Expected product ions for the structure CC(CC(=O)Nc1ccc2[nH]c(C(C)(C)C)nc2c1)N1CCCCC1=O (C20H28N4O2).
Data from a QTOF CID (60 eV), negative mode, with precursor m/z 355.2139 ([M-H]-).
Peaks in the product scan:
strong (>30%): 339.1833 [C19H23N4O2-] 240.1144 [C14H14N3O-] 188.1191 [C11H14N3-] 187.1115 172.0880 [C10H10N3-]
medium (5-30%): 256.1451 [C15H18N3O-] 214.0990 [C12H12N3O-] 198.1029 [C12H12N3-] 198.0674 [C11H8N3O-] 171.0800 98.0604 [C5H8NO-]
weak (<5%): 131.0471 [C7H5N3-]
CCS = 188.7
